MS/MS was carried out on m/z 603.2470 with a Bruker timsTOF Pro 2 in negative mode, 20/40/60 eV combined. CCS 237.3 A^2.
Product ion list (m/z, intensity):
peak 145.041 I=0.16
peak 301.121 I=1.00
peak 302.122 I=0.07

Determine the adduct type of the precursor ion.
[2M-H]-
Computed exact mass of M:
302.1267
Ion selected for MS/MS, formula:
C32H35N4O8-
Top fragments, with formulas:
301.121 C16H17N2O4-; 145.041 C8H5N2O-
Ion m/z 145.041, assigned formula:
C8H5N2O-
Which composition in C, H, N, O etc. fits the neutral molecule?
C16H18N2O4
RDBE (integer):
9
Detected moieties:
carboxylic acid, amide, nitrile, benzene ring
Enter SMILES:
C(=O)(NCC(C(=O)O)C1CCOCC1)c1ccc(C#N)cc1
